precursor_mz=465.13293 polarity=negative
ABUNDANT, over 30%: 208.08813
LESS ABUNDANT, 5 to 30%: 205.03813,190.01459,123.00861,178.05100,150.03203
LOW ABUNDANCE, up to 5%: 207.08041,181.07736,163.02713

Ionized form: [M+Cl]-
Possible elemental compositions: C15H32FN4O3PS2 (-0.5 ppm), C24H22N4O4 (-1.3 ppm), C14H23ClF4N8O (+3.7 ppm); 92 CHNOPSFCl formulas within 5 ppm
So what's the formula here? C24H22N4O4
Tentative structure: c1cc(-n2cnc3ccccc32)ccc1NC(=O)CNC(=O)c1ccc(OC)c(OC)c1
Which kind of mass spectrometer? Orbitrap ID-X
Energy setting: 60% (normalized)
